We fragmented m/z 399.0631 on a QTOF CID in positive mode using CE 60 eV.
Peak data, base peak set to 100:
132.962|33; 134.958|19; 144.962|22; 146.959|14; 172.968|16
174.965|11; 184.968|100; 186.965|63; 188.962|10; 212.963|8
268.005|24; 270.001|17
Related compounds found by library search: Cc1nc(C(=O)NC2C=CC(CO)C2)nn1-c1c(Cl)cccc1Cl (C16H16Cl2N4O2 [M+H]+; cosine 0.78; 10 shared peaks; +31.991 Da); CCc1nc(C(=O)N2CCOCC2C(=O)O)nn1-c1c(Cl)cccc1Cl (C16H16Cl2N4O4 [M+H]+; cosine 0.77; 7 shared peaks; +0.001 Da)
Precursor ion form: [M+H]+
Formula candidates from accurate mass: C12H16F5O7P (+1.1 ppm), C16H16Cl2N4O4 (+2.4 ppm), C17H14ClF3N4S (-5.4 ppm), C18H14F3O5P (+6.9 ppm), C17H16ClF5OS (+7.0 ppm); 245 CHNOPSFCl formulas within 10 ppm
Which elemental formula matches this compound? C16H16Cl2N4O4
What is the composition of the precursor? C16H17Cl2N4O4+
Functional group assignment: carboxylic acid; amide; benzene ring; morpholine; aryl chloride
Give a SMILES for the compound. OC(=O)C1CN(C(=O)c2nc(CC)n(-c3c(Cl)cccc3Cl)n2)CCO1
